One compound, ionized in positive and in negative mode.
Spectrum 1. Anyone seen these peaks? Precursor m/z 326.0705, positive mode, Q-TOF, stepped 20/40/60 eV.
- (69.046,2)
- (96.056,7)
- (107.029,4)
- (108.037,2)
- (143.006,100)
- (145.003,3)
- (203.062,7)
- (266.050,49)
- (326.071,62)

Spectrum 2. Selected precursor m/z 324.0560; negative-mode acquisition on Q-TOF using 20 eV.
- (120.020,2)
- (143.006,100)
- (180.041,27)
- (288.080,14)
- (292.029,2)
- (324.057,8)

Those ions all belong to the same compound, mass 325.0632 from 326.0705 as [M+H]+, 325.0633 from 324.0560 as [M-H]-.
{"formula": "C14H13ClFN3O3", "fragments": "from the [M-H]- precursor, 288.080 C14H11FN3O3-, 180.041 C7H6N3O3-, 143.006 C7H5ClF-", "smiles": "COC(=O)Cn1cc(NC(=O)Cc2ccc(F)cc2Cl)cn1"}
